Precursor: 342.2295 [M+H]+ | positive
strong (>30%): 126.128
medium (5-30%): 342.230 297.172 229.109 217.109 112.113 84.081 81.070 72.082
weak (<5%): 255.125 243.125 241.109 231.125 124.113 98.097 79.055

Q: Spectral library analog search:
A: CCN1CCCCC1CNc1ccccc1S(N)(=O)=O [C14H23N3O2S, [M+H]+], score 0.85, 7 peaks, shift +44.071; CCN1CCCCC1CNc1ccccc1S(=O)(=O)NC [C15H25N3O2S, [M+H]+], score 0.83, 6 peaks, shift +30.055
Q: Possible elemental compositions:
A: C19H27N5O (+1.9 ppm), C17H32N3O2P (-2.9 ppm), C16H33F2NO2S (+6.5 ppm), C15H33ClFN3O2 (-6.8 ppm), C13H32ClN5O3 (+8.4 ppm); 18 CHNOPSFCl formulas within 10 ppm
Q: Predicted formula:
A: C19H27N5O
Q: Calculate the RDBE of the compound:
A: 9
Q: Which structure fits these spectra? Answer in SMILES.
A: CCc1cc(=O)[nH]c(-c2ccc(NCC3CCCCN3CC)nc2)n1
Q: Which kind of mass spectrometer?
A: Bruker timsTOF Pro 2
Q: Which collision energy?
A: 40 eV
Q: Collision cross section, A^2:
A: 188.3
